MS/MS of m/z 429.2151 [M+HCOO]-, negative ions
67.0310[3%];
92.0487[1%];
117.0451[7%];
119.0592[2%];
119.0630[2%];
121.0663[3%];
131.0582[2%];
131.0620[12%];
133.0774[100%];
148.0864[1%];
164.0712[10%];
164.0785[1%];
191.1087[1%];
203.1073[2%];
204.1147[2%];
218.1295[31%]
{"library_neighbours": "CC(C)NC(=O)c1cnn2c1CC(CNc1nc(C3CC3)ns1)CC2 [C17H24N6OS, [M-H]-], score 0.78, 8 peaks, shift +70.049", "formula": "C21H28N4O3", "precursor_ion": "C22H29N4O5-", "fragments": "218.1295 C12H16N3O-, 133.0774 C8H9N2-, 131.0620 C8H7N2-", "smiles": "COCc1ccc(C(=O)NCC2CCn3ncc(C(=O)NC(C)C)c3C2)cc1", "instrument": "Bruker timsTOF Pro 2", "collision_energy": "60 eV", "ccs": "208.8"}
